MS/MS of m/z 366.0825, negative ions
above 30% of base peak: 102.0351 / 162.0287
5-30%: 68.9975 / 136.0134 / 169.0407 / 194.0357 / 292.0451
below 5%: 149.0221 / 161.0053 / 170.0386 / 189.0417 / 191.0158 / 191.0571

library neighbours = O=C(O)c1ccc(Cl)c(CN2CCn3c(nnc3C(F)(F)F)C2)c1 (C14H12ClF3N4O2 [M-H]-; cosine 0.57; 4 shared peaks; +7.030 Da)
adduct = [M+HCOO]-
candidate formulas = C10H16ClN5O5 (+0.9 ppm), C14H10F3N5O (+1.7 ppm), C9H20ClNO9 (+5.1 ppm), C10H17FN5O2PS (+5.7 ppm), C12H20Cl2F3NO (-9.7 ppm); 66 CHNOPSFCl formulas within 10 ppm
formula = C14H10F3N5O
name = 3-[3-(trifluoromethyl)-5H,6H,7H,8H-[1,2,4]triazolo[4,3-a]pyrazine-7-carbonyl]benzonitrile
smiles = N#Cc1cccc(C(=O)N2CCn3c(nnc3C(F)(F)F)C2)c1
instrument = Bruker timsTOF Pro 2
collision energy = 60 eV
ccs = 177.7
